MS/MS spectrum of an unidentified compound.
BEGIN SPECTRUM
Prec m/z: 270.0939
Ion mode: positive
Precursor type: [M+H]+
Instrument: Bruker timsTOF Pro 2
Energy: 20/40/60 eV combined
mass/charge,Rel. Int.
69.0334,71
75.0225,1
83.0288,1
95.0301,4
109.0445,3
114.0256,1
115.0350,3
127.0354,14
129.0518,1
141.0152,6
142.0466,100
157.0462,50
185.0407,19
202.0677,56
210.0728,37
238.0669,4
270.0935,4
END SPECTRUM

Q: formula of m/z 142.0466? C7H6F2N+. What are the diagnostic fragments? 109.0445 = fluorobenzyl. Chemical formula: C13H13F2NO3. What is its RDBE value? 7. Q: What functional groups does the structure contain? ester, amide, methoxy, benzene ring, aryl fluoride. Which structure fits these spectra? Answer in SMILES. COC(=O)C(NC(=O)C1CC1)c1cc(F)ccc1F.
